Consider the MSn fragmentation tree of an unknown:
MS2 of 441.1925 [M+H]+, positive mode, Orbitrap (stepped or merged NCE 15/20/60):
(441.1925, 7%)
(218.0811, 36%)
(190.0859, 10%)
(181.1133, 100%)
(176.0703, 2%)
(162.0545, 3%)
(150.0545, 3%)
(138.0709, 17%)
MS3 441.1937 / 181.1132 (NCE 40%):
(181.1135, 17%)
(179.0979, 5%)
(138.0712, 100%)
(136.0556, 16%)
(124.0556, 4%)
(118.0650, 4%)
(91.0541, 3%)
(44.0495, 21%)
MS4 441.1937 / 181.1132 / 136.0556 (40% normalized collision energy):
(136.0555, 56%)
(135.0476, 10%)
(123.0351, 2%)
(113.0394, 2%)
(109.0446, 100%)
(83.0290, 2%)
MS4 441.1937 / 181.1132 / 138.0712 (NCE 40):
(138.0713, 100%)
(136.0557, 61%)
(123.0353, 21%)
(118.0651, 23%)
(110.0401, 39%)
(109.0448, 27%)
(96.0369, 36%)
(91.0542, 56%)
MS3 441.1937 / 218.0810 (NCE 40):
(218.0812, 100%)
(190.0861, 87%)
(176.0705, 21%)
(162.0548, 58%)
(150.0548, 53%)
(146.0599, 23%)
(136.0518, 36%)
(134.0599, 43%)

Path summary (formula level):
C23H26FN4O4+, minus C13H12N2O4 gives C10H14FN2+, minus C2H7N gives C8H7FN+
C23H26FN4O4+, minus C13H12N2O4 gives C10H14FN2+, minus C2H5N gives C8H9FN+
C23H26FN4O4+, minus C11H14FN3O gives C12H12NO3+
{"formula": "C23H25FN4O4", "smiles": "O=C(NC1CC(=O)N(c2ccc3c(c2)OCCO3)C1)N1CCN(c2ccc(F)cc2)CC1"}
